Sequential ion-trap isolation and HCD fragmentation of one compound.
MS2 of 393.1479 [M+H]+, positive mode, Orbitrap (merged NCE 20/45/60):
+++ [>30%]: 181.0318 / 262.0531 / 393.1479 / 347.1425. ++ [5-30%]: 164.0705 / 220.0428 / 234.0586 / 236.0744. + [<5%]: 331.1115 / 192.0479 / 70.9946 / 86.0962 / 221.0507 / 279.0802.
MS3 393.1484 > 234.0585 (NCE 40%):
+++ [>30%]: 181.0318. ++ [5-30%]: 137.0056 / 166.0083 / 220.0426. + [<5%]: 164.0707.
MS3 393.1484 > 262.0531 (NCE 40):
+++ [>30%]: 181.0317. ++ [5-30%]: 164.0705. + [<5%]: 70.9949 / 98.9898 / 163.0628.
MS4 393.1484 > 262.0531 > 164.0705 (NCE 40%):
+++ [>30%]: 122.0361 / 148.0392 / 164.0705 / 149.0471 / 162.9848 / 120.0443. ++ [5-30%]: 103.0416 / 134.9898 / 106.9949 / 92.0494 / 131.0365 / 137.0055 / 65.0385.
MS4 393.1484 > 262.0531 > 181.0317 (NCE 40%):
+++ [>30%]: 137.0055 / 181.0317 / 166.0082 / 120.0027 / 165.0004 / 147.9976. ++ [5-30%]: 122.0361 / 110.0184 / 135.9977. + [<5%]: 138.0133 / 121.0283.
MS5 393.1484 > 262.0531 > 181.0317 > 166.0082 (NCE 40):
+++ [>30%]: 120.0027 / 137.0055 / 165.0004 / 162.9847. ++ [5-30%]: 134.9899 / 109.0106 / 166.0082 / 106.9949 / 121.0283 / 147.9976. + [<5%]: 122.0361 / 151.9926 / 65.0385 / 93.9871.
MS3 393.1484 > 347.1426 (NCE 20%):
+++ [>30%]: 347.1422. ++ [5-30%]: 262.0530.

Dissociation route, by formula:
C19H25N2O5S+ -(C7H13NO3)-> C12H12NO2S+
C19H25N2O5S+ -(C6H13NO2)-> C13H12NO3S+
C19H25N2O5S+ -(CH2O2)-> C18H23N2O3S+
- what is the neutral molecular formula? C19H24N2O5S
- Into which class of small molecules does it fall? Amino acids, peptides, and analogues
- Elucidated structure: COc1ccc(-c2nc(C)c(C(=O)NC(CC(C)C)C(=O)O)s2)cc1OC
- Name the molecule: EiM08-12818
